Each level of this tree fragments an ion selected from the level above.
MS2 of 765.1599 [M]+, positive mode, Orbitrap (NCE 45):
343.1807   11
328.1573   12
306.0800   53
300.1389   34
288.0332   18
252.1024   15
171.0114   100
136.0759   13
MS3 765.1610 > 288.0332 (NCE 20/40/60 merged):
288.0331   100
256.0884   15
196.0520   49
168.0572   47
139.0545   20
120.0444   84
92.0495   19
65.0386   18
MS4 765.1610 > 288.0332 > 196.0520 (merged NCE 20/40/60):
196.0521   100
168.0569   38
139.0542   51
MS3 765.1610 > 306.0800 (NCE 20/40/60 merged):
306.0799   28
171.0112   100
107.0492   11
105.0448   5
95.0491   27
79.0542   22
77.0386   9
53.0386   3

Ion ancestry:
C37H37N2O10S3+ -(C22H21NO6S2)-> C15H16NO4S+
Formula: C37H37N2O10S3+
Smiles: CCN(Cc1cccc(S(=O)(=O)O)c1)c1ccc(C(=C2C=CC(=[N+](CC)Cc3cccc(S(=O)(=O)O)c3)C=C2)c2ccc(O)cc2S(=O)(=O)O)cc1
